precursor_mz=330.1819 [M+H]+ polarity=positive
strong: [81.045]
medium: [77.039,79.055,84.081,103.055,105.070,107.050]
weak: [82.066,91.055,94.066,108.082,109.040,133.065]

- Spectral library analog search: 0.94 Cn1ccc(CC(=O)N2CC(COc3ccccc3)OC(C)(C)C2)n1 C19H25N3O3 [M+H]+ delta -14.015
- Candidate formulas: C15H24FN3O4 (-1.4 ppm), C18H23N3O3 (+2.1 ppm), C18H23F4N (-6.2 ppm), C11H20FN9O2 (+6.8 ppm), C12H28ClN3O5 (+8.7 ppm); 35 CHNOPSFCl formulas within 10 ppm
- Formula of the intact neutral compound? C18H23N3O3
- Assigned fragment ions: 105.070 C8H9+; 81.045 C4H5N2+; 77.039 C6H5+
- Which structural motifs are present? amide, benzene ring, morpholine, pyrazole
- Structure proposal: CC1(C)CN(C(=O)Cc2ccn[nH]2)CC(COc2ccccc2)O1
- Instrument: Bruker timsTOF Pro 2
- Which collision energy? 60 eV
- CCS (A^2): 183.8
